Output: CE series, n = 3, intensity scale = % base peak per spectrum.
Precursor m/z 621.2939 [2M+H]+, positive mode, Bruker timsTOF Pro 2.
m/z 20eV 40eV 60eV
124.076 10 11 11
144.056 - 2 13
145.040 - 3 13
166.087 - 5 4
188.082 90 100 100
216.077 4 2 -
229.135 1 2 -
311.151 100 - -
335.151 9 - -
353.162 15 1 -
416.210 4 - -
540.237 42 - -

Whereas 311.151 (C17H19N4O2+) is the most intense fragment under gentle conditions, 188.082 (C10H10N3O+) prevails under harsh ones.
1. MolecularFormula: C17H18N4O2
2. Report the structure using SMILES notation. Cn1cccc1C1COCCN1C(=O)c1n[nH]c2ccccc12
